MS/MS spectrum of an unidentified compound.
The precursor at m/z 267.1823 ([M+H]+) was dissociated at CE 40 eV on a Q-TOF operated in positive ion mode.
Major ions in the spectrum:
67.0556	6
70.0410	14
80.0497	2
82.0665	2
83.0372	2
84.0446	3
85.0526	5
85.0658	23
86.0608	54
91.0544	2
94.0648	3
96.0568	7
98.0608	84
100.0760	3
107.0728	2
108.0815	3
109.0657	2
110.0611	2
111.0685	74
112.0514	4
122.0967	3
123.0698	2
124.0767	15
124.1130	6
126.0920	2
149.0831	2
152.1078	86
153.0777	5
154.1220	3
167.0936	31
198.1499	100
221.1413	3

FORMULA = C13H22N4O2
SMILES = CCOC1CC(CN2CCOCC2c2nc[nH]n2)C1
